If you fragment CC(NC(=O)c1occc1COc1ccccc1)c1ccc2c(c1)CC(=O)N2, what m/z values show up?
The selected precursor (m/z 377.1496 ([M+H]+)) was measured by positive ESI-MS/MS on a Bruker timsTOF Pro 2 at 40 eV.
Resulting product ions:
strong (>30%): 160.076
medium (5-30%): 124.040 132.081
Collision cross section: 197.0
